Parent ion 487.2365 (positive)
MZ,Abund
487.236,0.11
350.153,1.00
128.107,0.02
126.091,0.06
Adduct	[M+H]+
Candidate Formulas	C25H34N4O4S (-1.8 ppm), C25H31F5N2O2 (-2.8 ppm), C21H36ClN6O3P (+3.5 ppm), C17H35FN6O7S (+4.2 ppm), C28H36ClFN2S (+4.2 ppm); 109 CHNOPSFCl formulas within 5 ppm
Formula	C25H34N4O4S
Fragments	350.153 C17H24N3O3S+; 126.091 C7H12NO+
Smiles	COc1ccc(C)cc1NC(=O)CSc1nc(=O)n(CCCN2CCOCC2)c2c1CCCC2
Instrument	Orbitrap ID-X
Collision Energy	15% (normalized)
